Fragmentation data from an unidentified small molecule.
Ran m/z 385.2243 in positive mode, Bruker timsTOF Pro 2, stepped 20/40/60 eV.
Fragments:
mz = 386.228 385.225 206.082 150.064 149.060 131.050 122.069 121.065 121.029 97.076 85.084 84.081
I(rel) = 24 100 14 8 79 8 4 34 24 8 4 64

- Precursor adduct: [M+H]+
- Chemical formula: C21H28N4O3
- Enter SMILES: CCOc1ccccc1C(=O)NCC(=O)N1CCCC(n2ccnc2CC)C1
- Identify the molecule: 2-ethoxy-N-{2-[3-(2-ethyl-1H-imidazol-1-yl)piperidin-1-yl]-2-oxoethyl}benzamide
